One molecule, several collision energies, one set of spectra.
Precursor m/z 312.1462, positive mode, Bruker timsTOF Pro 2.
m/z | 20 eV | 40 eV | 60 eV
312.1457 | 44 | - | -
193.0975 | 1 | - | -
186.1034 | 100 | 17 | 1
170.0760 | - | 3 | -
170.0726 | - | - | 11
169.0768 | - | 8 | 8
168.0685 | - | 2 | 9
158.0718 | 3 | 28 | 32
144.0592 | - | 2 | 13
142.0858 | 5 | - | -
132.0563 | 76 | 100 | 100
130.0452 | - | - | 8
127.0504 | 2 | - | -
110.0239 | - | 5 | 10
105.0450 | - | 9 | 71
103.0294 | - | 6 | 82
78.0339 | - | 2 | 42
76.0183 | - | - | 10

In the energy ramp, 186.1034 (C11H12N3+) starts as the base peak and 132.0563 (C7H6N3+) ends as it.
ADDUCT	[M+H]+
FRAGMENTS	186.1034 C11H12N3+; 170.0726 C10H8N3+; 158.0718 C9H8N3+; 132.0563 C7H6N3+; 105.0450 C6H5N2+; 103.0294 C6H3N2+; 78.0339 C5H4N+; 76.0183 C5H2N+
FORMULA	C16H17N5O2
SMILES	Cc1cc(C(=O)NC2CCN(c3ncccc3C#N)CC2)no1
